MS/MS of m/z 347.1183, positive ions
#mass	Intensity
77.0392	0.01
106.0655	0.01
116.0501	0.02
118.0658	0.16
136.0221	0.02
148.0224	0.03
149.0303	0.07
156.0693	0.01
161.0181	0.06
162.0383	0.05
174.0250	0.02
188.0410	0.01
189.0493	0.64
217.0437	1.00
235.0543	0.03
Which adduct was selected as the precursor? [M+H]+. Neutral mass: 346.1100. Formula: C16H18N4O3S. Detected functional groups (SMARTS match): amide; aniline nitrogen; benzene ring; morpholine; thiazole. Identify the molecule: 4-{2-[methyl(phenyl)amino]-1,3-thiazole-4-carbonyl}morpholine-2-carboxamide. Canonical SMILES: C(N)(=O)C1CN(C(=O)c2csc(N(C)c3ccccc3)n2)CCO1. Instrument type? Bruker timsTOF Pro 2. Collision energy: 40 eV. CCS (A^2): 176.8.
